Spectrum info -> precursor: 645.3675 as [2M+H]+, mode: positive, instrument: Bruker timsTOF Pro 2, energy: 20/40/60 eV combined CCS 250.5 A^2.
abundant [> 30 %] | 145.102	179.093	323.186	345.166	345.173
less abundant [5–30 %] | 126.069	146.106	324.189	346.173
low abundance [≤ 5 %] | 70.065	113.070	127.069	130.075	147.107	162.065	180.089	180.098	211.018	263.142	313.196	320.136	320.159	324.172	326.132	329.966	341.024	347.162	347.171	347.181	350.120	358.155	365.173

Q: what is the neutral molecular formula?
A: C19H22N4O
Q: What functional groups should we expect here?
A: amide, nitrile, benzene ring, pyrazole
Q: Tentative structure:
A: Cc1c(C(=O)NC2c3ccccc3CCC2C)cnn1CCC#N
